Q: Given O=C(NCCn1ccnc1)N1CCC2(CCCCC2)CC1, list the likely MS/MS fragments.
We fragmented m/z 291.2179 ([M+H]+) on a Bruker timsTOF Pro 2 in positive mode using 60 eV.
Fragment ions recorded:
above 30% of base peak | 81.0706, 95.0861, 99.0560, 109.1017, 223.1812
5-30% | 67.0551, 79.0550, 87.0564, 93.0707, 107.0864, 152.1076
